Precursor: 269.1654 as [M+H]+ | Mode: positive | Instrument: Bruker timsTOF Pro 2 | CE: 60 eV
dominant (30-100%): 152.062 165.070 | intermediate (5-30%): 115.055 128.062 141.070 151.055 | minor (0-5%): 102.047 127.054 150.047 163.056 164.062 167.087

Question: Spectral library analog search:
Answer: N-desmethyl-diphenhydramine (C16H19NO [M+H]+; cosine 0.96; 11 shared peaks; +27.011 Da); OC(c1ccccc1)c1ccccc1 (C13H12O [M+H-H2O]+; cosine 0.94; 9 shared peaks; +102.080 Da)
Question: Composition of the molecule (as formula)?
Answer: C17H20N2O
Question: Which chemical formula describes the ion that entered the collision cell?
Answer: C17H21N2O+
Question: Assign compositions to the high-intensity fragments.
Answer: 165.070 C13H9+; 164.062 C13H8+; 152.062 C12H8+; 151.055 C12H7+; 141.070 C11H9+; 128.062 C10H8+
Question: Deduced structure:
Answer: CN(C)CC(=O)NC1CC1c1cccc2ccccc12
